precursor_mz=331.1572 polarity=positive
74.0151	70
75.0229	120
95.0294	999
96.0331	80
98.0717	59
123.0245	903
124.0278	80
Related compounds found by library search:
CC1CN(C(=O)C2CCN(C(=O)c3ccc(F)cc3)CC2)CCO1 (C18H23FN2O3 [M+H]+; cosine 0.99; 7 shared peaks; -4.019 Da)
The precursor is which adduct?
[M+H]+
Which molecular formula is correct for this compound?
C17H19FN4O2
Determine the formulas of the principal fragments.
123.0245 C7H4FO+; 95.0294 C6H4F+; 75.0229 C6H3+
Identify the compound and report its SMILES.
Cn1ccc(NC(=O)C2CCN(C(=O)c3ccc(F)cc3)CC2)n1
Instrument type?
Bruker timsTOF Pro 2
Which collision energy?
60 eV
CCS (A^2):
173.2
